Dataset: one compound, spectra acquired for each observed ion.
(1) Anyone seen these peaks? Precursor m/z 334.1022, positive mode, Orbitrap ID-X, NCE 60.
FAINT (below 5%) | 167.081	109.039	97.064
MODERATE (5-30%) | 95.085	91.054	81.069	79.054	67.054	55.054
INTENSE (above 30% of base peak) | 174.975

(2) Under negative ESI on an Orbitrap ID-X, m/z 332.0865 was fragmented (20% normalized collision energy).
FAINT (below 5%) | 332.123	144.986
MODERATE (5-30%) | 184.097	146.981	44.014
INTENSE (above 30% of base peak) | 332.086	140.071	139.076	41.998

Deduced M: 333.0949 from 334.1022 as [M+H]+; 333.0938 from 332.0865 as [M-H]-.
- Assigned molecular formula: C15H18ClF2NO3
- What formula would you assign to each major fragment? from the [M+H]+ precursor, 174.975 C7H2ClF2O+, 81.069 C6H9+, 79.054 C6H7+, 67.054 C5H7+, 55.054 C4H7+
- Identify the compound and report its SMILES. c1(F)cc(Cl)c(C(=O)NC(CCO)C2CCOCC2)cc1F
